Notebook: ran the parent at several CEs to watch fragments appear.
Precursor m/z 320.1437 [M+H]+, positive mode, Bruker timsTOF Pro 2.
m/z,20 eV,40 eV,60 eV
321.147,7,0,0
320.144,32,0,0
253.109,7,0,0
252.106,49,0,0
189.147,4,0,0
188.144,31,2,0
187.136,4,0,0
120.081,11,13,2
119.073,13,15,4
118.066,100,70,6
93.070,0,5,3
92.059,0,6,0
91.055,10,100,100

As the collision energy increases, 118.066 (C8H8N+) gives way to 91.055 (C7H7+) as the dominant ion.
1. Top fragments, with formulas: 252.106 C13H18NO2S+; 120.081 C8H10N+; 119.073 C8H9N+; 118.066 C8H8N+; 91.055 C7H7+
2. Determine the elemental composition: C16H21N3O2S
3. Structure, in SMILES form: CC1(CS(=O)(=O)NCc2ccc(Cn3cccn3)cc2)CC1
